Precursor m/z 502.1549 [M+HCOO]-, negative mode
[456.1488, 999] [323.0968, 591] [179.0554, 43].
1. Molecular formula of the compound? C20H27NO11
2. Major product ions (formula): 456.1488 C20H26NO11-, 323.0968 C12H19O10-, 179.0554 C6H11O6-
3. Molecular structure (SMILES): N#CC(OC1OC(COC2OC(CO)C(O)C(O)C2O)C(O)C(O)C1O)c1ccccc1
4. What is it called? amygdalin
5. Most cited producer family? Rosaceae
6. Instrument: Orbitrap ID-X
7. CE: NCE 15%
